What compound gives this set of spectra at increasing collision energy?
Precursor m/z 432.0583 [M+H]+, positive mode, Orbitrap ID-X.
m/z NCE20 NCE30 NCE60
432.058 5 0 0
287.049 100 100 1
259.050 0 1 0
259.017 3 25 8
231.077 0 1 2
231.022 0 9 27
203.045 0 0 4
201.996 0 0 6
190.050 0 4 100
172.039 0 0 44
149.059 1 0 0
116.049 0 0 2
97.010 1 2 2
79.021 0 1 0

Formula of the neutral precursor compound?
C20H15ClFN3O3S
SMILES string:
CCn1c(SCC(=O)Nc2ccc(F)c(Cl)c2)nc2c(oc3ccccc32)c1=O
